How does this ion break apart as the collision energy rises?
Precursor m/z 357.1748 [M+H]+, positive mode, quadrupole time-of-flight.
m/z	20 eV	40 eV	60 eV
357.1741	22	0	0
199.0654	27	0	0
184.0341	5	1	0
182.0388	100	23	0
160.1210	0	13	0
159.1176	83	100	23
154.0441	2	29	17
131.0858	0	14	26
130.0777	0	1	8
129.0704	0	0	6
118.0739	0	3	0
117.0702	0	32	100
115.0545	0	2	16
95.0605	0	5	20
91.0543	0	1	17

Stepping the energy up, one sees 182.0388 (C7H8N3OS+) lose its lead to 117.0702 (C9H9+).
Assign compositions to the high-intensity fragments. 199.0654 C7H11N4OS+; 182.0388 C7H8N3OS+; 159.1176 C12H15+; 154.0441 C6H8N3S+; 131.0858 C10H11+; 117.0702 C9H9+; 115.0545 C9H7+; 95.0605 C5H7N2+
Provide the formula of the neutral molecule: C19H24N4OS
Connectivity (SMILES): c1(C)cc(N)nc(SCC(=O)NC(C)c2ccc3c(c2)CCCC3)n1
Molecule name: 2-[(4-amino-6-methylpyrimidin-2-yl)sulfanyl]-N-[1-(5,6,7,8-tetrahydronaphthalen-2-yl)ethyl]acetamide
